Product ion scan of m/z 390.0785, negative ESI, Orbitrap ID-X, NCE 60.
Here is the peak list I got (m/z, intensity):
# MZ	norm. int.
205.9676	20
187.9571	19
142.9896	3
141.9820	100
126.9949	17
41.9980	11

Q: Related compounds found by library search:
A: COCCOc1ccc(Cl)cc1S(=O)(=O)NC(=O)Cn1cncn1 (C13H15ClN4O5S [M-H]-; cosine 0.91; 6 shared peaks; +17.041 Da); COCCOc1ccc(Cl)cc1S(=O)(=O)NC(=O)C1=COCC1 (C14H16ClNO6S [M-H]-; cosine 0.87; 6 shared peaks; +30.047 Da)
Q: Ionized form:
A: [M-H]-
Q: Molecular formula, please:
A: C16H22ClNO6S
Q: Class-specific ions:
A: 41.9980 = cyanate
Q: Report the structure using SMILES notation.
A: c1cc(OC(C)COC)c(S(=O)(=O)NC(=O)C2CCCOC2)cc1Cl
